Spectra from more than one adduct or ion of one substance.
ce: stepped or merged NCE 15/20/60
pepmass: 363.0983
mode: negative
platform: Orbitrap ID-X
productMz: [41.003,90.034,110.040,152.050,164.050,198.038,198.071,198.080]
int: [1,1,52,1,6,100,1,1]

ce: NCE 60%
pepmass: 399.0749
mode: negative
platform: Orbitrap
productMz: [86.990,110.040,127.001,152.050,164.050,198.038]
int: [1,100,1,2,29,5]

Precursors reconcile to 364.1056 from 363.0983 as [M-H]-; 364.1055 from 399.0749 as [M+Cl]-.
1. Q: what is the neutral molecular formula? C18H18F2N2O2S
2. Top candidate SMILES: O=C(CCSCCC(=O)Nc1cccc(F)c1)Nc1cccc(F)c1
3. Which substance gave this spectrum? 3-{[3-(3-fluoroanilino)-3-oxopropyl]sulfanyl}-N-(3-fluorophenyl)propanamide
